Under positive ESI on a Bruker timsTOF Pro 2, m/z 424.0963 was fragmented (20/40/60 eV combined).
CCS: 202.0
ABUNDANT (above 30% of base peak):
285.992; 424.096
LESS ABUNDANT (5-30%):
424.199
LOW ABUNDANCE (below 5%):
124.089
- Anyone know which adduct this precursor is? [M+Na]+
- Formula: C18H24ClNO5S
- Name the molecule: 2-(2-chloro-4,5-dimethoxybenzenesulfonyl)-1-cyclopropyl-7-oxa-2-azaspiro[3.5]nonane
- Give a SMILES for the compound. c1c(Cl)c(S(=O)(=O)N2CC3(CCOCC3)C2C2CC2)cc(OC)c1OC
